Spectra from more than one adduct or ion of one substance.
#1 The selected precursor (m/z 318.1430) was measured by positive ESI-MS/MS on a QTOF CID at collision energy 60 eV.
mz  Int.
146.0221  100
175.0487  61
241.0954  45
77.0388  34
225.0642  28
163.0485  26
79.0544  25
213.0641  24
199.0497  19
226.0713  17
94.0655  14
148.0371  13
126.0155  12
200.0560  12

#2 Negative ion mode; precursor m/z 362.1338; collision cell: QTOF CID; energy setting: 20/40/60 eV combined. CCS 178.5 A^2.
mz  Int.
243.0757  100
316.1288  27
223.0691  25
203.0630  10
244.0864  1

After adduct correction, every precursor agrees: 317.1357 from 318.1430 as [M+H]+, 317.1356 from 362.1338 as [M+HCOO]-.
Q: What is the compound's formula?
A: C14H18F3N3O2
Q: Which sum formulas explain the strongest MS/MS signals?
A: from the [M+HCOO]- precursor, 316.1288 C14H17F3N3O2-; 243.0757 C11H10F3N2O-; 223.0691 C11H9F2N2O-; 203.0630 C11H8FN2O-
Q: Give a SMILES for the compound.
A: c1cc(C(F)(F)F)cnc1N1CCCC(O)(CC(=O)NC)C1
Q: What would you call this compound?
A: 2-{3-hydroxy-1-[5-(trifluoromethyl)pyridin-2-yl]piperidin-3-yl}-N-methylacetamide
